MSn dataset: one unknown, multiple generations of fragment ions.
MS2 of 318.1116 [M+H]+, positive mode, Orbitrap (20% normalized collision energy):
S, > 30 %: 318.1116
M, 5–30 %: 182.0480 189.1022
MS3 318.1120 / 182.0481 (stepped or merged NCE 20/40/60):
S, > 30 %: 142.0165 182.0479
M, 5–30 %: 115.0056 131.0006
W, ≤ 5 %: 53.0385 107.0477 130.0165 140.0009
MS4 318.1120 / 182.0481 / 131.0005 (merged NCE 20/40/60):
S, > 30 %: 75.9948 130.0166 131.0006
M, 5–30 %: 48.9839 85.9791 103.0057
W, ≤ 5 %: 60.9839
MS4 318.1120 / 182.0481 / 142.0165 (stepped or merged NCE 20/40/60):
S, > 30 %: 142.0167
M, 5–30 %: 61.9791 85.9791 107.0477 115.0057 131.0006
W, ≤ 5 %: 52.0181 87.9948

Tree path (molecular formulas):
C15H17ClN5O+, minus C7H8N2O gives C8H9ClN3+, minus C3H4 gives C5H5ClN3+
1. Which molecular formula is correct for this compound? C15H16ClN5O
2. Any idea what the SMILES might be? O=c1ccc(C2CC2)nn1CC1CN(c2ncc(Cl)cn2)C1
